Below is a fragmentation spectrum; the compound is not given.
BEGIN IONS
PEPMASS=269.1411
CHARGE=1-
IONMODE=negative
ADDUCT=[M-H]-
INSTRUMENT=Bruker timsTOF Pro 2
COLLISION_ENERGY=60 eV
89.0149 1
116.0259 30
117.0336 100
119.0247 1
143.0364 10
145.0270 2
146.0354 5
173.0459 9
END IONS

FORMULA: C15H18N4O
SMILES: O=C(c1cnc2[nH]cnc2c1)N1CCC1C1CCCC1
NAME: 2-cyclopentyl-1-{3H-imidazo[4,5-b]pyridine-6-carbonyl}azetidine
